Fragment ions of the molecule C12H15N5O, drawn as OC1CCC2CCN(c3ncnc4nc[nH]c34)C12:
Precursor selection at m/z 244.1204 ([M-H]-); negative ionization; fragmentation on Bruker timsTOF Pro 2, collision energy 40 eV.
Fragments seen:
(244.1212, 100) C12H14N5O-
(134.0474, 54) C5H4N5-
(146.0470, 18) C6H4N5-
(160.0628, 17) C7H6N5-
(226.1095, 16) C12H12N5-
(133.0390, 13)
(186.0788, 11) C9H8N5-
(92.0252, 10)
(242.1054, 8)
(216.1259, 7) C11H14N5-
(214.0726, 6) C10H8N5O-
(117.0199, 5) C5HN4-
(118.0304, 5)
(107.0363, 4)
(184.0627, 3) C9H6N5-
(133.0497, 3)
(158.0486, 3) C7H4N5-
(200.0922, 3)
(119.0389, 2)
(172.0616, 2) C8H6N5-
CCS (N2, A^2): 155.3
